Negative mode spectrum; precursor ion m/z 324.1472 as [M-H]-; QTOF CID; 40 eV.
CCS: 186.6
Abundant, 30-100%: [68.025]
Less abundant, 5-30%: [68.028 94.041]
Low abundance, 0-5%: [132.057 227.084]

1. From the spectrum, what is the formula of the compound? C17H19N5O2
2. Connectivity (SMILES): c1cc(-c2nc(CCNC(=O)C(C)n3cncn3)co2)ccc1C
